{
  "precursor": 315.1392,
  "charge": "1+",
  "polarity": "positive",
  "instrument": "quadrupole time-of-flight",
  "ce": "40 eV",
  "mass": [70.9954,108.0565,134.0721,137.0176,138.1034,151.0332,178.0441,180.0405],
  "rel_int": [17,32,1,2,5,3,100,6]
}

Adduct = [M+H]+
Formula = C15H18N6S
Name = N-{[2-(1-methyl-1H-pyrazol-3-yl)-1,3-thiazol-4-yl]methyl}-6-(propan-2-yl)pyrimidin-4-amine
Smiles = n1c(CNc2cc(C(C)C)ncn2)csc1-c1ccn(C)n1
